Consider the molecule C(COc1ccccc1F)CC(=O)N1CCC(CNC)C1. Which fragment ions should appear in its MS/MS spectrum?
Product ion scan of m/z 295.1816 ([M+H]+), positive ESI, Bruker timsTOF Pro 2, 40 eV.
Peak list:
69.0339 : 14% "C4H5O+"
71.0492 : 7% "C4H7O+"
84.0811 : 100% "C5H10N+"
98.0966 : 9% "C6H12N+"
115.1234 : 48% "C6H15N2+"
125.0399 : 15% "C7H6FO+"
139.0560 : 8% "C8H8FO+"
183.1500 : 25% "C10H19N2O+"
CCS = 161.2
